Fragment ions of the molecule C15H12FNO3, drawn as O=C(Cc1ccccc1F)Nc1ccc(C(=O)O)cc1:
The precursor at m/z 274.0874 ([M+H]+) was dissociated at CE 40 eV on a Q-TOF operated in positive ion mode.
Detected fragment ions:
| m/z | rel. int. |
|---|---|
| 77.039 | 22 |
| 83.029 | 4 |
| 92.050 | 2 |
| 94.065 | 52 |
| 109.045 | 100 |
| 120.045 | 5 |
CCS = 163.6
